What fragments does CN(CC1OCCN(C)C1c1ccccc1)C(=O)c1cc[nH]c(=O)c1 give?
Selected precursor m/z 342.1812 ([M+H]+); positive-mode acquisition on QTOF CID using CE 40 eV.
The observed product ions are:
[91.0548|4 [C7H7+] 94.0293|17 [C5H4NO+] 99.0683|10 [C5H9NO+] 108.0451|6 [C6H6NO+] 117.0705|5 [C9H9+] 122.0242|100 [C6H4NO2+] 137.0718|2 [C7H9N2O+] 144.0819|2 [C10H10N+] 147.1050|2 [C10H13N+] 165.0666|7 [C8H9N2O2+] 190.1235|11 [C12H16NO+]]
